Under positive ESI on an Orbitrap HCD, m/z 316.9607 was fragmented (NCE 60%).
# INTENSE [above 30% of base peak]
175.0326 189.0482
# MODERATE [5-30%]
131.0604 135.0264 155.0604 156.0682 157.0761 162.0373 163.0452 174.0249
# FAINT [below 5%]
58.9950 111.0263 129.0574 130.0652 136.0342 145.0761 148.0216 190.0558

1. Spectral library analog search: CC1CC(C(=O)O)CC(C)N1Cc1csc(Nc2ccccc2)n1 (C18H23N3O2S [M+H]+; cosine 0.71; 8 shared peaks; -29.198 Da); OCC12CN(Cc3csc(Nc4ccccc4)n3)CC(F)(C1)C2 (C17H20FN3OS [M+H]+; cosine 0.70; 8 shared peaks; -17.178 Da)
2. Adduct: [M+H]+
3. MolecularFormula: C10H9IN2S
4. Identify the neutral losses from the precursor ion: HI (hydrogen iodide) to 189.0482
5. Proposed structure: Cc1sc(C)c(-c2ccncn2)c1I
